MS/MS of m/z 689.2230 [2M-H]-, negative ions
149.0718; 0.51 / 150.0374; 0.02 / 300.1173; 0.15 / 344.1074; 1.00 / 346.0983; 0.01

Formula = C17H19N3O3S
Smiles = C1Cc2nc(C)sc2C(N(C)C(=O)c2ccc(C(=O)O)c(C)n2)C1
Instrument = Bruker timsTOF Pro 2
Collision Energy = 40 eV
Ccs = 254.3
